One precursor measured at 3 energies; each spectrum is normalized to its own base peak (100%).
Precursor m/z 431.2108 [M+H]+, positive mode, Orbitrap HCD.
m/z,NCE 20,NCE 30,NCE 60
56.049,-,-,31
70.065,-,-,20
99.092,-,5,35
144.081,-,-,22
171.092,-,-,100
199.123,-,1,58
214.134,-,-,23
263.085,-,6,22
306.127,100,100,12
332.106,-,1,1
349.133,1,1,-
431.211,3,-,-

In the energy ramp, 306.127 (C15H20N3O2S+) starts as the base peak and 171.092 (C11H11N2+) ends as it.
{"formula": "C22H30N4O3S", "smiles": "c1ccc(C2=C(C)C(N3CCCN(C(=O)NC4CCCCC4)CC3)=NS2(=O)=O)cc1", "name": "N-CYCLOHEXYL-4-(4-METHYL-1,1-DIOXIDO-5-PHENYL-3-ISOTHIAZOLYL)-1,4-DIAZEPANE-1-CARBOXAMIDE"}
